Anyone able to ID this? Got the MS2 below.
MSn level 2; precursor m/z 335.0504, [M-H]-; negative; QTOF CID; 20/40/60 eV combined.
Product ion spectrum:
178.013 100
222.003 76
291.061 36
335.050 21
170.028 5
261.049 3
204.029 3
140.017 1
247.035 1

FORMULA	C15H13FN2O4S
SMILES	O=C(O)C1COCCN1C(=O)c1csc(-c2ccc(F)cc2)n1
